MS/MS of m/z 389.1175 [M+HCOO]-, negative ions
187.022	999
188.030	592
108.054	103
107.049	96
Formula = C18H20N2O3S
Smiles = CNC(=O)C1CN(C(=O)c2cc(-c3ccc(OC)cc3)c(C)s2)C1
Instrument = Bruker timsTOF Pro 2
Collision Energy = 60 eV
Ccs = 258.1
